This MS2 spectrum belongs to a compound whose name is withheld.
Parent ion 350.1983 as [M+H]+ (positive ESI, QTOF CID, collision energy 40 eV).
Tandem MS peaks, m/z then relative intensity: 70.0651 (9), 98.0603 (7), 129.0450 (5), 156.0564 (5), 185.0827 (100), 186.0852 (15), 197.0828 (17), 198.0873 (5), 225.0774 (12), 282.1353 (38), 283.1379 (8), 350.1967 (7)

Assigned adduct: [M+H]+. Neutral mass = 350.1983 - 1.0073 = 349.1910 Da.
29 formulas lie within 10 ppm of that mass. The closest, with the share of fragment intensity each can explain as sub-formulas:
C17H32FNOS2 +0.3 ppm, 62%
C20H23N5O +2.2 ppm, 85%
C16H28FNO6 +2.7 ppm, 83%
Since C20H23N5O explains more fragment intensity than any rival, it was chosen (+2.2 ppm, RDBE 12).
MS2 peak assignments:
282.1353 C15H16N5O+, loss of C5H8
225.0774 C12H9N4O+, loss of C8H15N
197.0828 C11H9N4+, loss of C9H15NO
185.0827 C10H9N4+, loss of C10H15NO
156.0564 C9H6N3+, loss of C11H18N2O
98.0603 C5H8NO+, loss of C15H16N4
70.0651 C4H8N+, loss of C16H16N4O
Best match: Cc1nnc(-c2cccc(C#N)c2)n1CC(=O)N(C1CC1)C(C)C1CC1 [C20H23N5O]
